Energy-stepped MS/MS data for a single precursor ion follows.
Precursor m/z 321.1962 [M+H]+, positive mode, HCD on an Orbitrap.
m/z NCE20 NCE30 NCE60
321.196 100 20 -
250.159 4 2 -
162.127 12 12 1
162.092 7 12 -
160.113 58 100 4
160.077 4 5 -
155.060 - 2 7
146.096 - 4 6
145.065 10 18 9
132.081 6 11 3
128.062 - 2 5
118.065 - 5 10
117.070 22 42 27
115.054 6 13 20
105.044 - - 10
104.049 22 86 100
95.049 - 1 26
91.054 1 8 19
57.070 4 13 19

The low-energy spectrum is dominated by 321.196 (C21H25N2O+), the high-energy spectrum by 104.049 (C7H6N+).
1. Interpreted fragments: 162.127 C11H16N+; 162.092 C10H12NO+; 160.113 C11H14N+; 145.065 C10H9O+; 132.081 C9H10N+; 117.070 C9H9+; 115.054 C9H7+; 104.049 C7H6N+
2. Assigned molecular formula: C21H24N2O
3. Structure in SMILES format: CC(C)CC(=NNC(=O)C1CC1c1ccccc1)c1ccccc1
